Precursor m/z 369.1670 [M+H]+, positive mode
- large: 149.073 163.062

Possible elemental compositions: C18H20N6O3 (+0.1 ppm), C26H24S (-0.4 ppm), C18H28N2O2S2 (+1.4 ppm), C16H30FO4PS (+2.9 ppm); 80 CHNOPSFCl formulas within 10 ppm. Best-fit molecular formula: C18H20N6O3. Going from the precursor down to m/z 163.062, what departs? C11H14N2O2. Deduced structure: CCN(CC(=O)Nc1ccc(NC(C)=O)cc1)c1ncnc2onc(C)c12. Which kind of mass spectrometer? Bruker timsTOF Pro 2. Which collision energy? 40 eV. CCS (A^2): 172.1.
